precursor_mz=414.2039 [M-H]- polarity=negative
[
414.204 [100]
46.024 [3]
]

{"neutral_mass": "415.2107", "formula": "C22H29N3O5", "precursor_ion": "C22H28N3O5-", "instrument": "Orbitrap ID-X", "collision_energy": "NCE 20%"}
